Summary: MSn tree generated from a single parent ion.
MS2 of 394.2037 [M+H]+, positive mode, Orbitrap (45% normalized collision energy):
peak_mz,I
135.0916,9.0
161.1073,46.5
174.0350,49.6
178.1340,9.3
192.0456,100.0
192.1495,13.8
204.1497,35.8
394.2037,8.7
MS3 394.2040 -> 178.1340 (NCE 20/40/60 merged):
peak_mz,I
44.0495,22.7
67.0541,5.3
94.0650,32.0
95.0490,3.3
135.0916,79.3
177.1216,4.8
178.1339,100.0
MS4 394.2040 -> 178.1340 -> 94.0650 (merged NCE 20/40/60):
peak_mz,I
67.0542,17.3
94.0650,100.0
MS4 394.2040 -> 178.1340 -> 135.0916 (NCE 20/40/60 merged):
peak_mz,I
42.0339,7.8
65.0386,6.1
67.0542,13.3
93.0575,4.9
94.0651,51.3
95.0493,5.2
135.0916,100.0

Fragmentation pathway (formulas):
C22H25FN5O+ -(C12H9FN2O)-> C10H16N3+ -(C4H8N2)-> C6H8N+
C22H25FN5O+ -(C12H9FN2O)-> C10H16N3+ -(C2H5N)-> C8H11N2+
Empirical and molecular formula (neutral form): C22H24FN5O. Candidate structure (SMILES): Cc1nc(C2CCN(C(=O)c3cc(F)cc4cccnc34)CC2)c2n1CCNC2.
